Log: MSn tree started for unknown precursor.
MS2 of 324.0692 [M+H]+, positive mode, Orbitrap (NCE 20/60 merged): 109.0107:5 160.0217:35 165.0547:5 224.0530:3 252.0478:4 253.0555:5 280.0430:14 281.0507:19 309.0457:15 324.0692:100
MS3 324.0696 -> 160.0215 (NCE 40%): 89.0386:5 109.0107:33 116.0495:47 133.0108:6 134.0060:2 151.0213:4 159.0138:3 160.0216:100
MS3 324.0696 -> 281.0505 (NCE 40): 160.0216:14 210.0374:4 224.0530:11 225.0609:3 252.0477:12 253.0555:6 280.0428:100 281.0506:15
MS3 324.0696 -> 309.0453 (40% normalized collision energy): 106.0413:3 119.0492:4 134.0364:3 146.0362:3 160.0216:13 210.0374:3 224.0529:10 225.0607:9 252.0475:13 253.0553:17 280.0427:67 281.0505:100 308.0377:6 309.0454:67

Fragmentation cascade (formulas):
C18H14NO3S+ -(C2H3O)-> C16H11NO2S+
C18H14NO3S+ -(CH3)-> C17H11NO3S+
FORMULA: C18H13NO3S
SMILES: CCc1cc2c(=O)c(-c3nc4ccccc4s3)coc2cc1O
